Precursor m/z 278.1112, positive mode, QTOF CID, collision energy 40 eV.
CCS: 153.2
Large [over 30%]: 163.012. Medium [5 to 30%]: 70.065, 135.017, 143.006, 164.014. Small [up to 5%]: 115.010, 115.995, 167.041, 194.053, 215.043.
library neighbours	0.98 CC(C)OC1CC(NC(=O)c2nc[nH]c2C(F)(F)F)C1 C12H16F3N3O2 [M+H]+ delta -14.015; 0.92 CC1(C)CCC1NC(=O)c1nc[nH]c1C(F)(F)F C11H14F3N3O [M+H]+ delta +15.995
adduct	[M+H]+
neutral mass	277.1038
formula	C11H14F3N3O2
fragments	163.012 C5H2F3N2O+; 143.006 C5HF2N2O+; 70.065 C4H8N+
groups	amide; imidazole; trifluoromethyl
smiles	CCOC1CC(NC(=O)c2nc[nH]c2C(F)(F)F)C1
